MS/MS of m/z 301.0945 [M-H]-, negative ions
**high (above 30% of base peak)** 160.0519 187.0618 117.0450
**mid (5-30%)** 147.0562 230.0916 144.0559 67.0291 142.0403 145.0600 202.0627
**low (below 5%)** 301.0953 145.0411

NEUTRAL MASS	302.1015
FORMULA	C14H14N4O4
FRAGMENTS	187.0618 C9H7N4O-, 147.0562 C8H7N2O-, 117.0450 C7H5N2-
SMILES	O=C(NC1CCOC1C(=O)O)c1cc(-n2cccn2)ccn1
NAME	rac-(2R,3S)-3-[4-(1H-pyrazol-1-yl)pyridine-2-amido]oxolane-2-carboxylic acid
INSTRUMENT	Bruker timsTOF Pro 2
COLLISION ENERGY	40 eV
CCS	169.3
